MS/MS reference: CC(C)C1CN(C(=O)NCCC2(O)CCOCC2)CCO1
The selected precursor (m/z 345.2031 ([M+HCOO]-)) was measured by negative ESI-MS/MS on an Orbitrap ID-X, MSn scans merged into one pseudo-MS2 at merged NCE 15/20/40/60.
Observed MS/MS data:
moz: 41.998 | height: 68 | assignment: CNO- / moz: 44.998 | height: 100 / moz: 71.050 | height: 16 | assignment: C4H7O- / moz: 170.082 | height: 18 | assignment: C8H12NO3- / moz: 299.198 | height: 44 | assignment: C15H27N2O4- / moz: 345.204 | height: 5
